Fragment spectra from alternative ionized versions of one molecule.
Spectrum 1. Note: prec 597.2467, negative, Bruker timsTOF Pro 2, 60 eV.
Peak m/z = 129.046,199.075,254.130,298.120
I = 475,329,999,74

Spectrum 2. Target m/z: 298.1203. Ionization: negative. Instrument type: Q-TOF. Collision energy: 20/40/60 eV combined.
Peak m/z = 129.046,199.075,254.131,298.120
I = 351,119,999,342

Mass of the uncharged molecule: 299.1270 from 597.2467 as [2M-H]-; 299.1276 from 298.1203 as [M-H]-.
{"formula": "C16H17N3O3", "fragments": "from the [M-H]- precursor, 254.131 C15H16N3O-, 129.046 C8H5N2-", "smiles": "CC1CCC(C(=O)O)CN1C(=O)c1ccc2nccnc2c1"}
